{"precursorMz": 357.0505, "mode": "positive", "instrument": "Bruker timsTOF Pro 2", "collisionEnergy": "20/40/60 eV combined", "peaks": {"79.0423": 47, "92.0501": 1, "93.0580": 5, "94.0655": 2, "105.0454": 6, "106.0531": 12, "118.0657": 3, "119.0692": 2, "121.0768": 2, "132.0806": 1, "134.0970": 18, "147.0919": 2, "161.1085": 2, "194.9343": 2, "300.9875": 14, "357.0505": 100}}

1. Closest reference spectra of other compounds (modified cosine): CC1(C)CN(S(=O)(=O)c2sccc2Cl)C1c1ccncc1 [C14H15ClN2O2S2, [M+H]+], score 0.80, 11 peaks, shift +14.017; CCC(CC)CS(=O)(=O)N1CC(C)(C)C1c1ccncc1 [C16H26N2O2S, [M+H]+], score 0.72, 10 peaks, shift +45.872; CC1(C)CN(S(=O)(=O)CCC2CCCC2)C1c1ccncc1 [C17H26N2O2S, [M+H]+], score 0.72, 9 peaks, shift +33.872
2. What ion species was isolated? [M+H]+
3. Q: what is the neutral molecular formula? C15H17ClN2O2S2
4. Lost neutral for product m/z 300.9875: C4H8
5. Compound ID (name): 3-{1-[(5-chloro-4-methylthiophen-2-yl)sulfonyl]-3,3-dimethylazetidin-2-yl}pyridine
6. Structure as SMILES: Cc1cc(S(=O)(=O)N2CC(C)(C)C2c2cccnc2)sc1Cl
